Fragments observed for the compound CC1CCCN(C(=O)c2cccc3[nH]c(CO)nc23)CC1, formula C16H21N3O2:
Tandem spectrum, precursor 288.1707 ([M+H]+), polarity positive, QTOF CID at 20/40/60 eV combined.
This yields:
major:
175.051	157.041	288.171
moderate:
129.046	102.034
CCS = 169.8
